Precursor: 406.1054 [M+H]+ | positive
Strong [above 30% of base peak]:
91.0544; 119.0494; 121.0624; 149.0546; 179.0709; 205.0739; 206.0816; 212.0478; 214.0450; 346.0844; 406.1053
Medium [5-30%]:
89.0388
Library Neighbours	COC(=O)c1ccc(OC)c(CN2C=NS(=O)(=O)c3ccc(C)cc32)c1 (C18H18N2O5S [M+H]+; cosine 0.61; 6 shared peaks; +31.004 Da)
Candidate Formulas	C13H19F4N3O5S (-0.1 ppm), C20H20ClNO6 (+0.5 ppm), C14H20F5N3OS2 (+3.3 ppm), C18H19N3O6S (-3.3 ppm), C15H26Cl2FNO4S (+9.3 ppm); 182 CHNOPSFCl formulas within 10 ppm
Formula	C20H20ClNO6
Rdbe	11
Smiles	COC(=O)Cc1ccc(OCC(=O)Nc2cc3c(cc2Cl)OCCCO3)cc1
Instrument	Bruker timsTOF Pro 2
Collision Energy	stepped 20/40/60 eV
Ccs	203.1
